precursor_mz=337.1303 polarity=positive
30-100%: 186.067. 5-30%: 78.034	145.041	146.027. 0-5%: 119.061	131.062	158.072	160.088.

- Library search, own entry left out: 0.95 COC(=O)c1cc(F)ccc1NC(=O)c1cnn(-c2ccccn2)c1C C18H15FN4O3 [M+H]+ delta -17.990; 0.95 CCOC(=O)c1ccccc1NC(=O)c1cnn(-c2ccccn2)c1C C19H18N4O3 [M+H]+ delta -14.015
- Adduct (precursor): [M+H]+
- State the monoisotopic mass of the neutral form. 336.1222
- what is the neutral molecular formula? C18H16N4O3
- Name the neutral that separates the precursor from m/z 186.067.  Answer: C8H9NO2
- Any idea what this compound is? methyl 2-[5-methyl-1-(pyridin-2-yl)-1H-pyrazole-4-amido]benzoate
- What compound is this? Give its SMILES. n1ccccc1-n1ncc(C(=O)Nc2ccccc2C(=O)OC)c1C
- MS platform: Bruker timsTOF Pro 2
- CE: 40 eV
- CCS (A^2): 181.3
